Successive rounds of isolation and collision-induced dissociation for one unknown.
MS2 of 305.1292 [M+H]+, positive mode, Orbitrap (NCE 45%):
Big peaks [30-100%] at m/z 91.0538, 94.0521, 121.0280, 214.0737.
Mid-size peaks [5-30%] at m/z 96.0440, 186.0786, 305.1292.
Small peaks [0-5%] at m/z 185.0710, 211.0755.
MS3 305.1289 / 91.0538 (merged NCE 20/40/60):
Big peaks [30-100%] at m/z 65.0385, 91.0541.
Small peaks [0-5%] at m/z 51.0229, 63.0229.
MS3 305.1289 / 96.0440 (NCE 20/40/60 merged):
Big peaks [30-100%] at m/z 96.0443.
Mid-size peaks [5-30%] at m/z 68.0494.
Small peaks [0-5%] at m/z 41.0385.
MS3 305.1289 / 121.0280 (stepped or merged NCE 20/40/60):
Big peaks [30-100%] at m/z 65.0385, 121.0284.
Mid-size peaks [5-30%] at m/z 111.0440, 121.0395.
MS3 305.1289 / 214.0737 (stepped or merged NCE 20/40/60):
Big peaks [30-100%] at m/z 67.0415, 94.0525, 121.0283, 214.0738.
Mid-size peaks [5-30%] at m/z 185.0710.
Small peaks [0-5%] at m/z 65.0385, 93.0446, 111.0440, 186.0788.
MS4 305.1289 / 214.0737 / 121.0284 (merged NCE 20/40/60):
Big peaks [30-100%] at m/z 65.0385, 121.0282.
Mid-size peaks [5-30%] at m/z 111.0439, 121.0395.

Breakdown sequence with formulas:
C19H17N2O2+, minus C12H10N2O2 gives C7H7+
C19H17N2O2+, minus C12H12N2 gives C7H5O2+
C19H17N2O2+, minus C7H7 gives C12H10N2O2+, minus C5H5N2 gives C7H5O2+
FORMULA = C19H16N2O2
SMILES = O=C(Nc1cccnc1)c1ccc(OCc2ccccc2)cc1
